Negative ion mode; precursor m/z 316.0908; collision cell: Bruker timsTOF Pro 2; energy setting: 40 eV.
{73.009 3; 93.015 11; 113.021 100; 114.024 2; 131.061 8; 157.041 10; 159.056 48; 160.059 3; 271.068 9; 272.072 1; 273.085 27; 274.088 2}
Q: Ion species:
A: [M-H]-
Q: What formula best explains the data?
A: C16H13F2N3O2
Q: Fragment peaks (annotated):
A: 273.085 C15H11F2N2O-, 159.056 C9H7N2O-, 113.021 C6H3F2-
Q: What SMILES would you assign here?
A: C(N)(=O)N1CCc2cc(NC(=O)c3ccc(F)c(F)c3)ccc21
